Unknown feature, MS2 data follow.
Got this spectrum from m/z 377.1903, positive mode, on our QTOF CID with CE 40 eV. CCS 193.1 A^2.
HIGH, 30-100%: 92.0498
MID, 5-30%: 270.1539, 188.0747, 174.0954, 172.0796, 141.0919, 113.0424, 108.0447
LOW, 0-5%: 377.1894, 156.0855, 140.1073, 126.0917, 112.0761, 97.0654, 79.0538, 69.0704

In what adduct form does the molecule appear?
[M+H]+
What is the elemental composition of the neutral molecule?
C20H28N2O3S
Any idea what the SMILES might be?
O=C(C1CCCC1)N1CCOC2(CCS(=O)(=Nc3ccccc3)CC2)C1
Which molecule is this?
4-cyclopentanecarbonyl-9-(phenylimino)-1-oxa-9lambda6-thia-4-azaspiro[5.5]undecan-9-one
